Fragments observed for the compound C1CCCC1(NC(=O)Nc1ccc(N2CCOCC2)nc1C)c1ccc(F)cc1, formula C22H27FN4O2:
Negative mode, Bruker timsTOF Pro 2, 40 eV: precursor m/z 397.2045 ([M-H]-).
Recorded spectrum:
M, 5-30%: m/z 134.0729 [C7H8N3-] 146.0725 [C8H8N3-] 147.0804 162.1036 [C9H12N3-]
S, 30-100%: m/z 192.1148 [C10H14N3O-]
